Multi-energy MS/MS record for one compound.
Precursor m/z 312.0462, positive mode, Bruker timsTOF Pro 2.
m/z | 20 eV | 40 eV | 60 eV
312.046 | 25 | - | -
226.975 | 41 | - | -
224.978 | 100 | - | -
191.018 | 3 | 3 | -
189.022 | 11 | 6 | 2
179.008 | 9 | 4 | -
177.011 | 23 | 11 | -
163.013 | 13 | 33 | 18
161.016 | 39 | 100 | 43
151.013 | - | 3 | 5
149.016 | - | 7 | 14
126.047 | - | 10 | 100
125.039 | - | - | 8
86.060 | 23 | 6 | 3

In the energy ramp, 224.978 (C10H6ClO2S+) starts as the base peak and 126.047 (C10H6+) ends as it.
Adduct	[M+H]+
Formula	C14H14ClNO3S
Smiles	O=S(=O)(c1ccc(Cl)c2ccccc12)N1CCOCC1
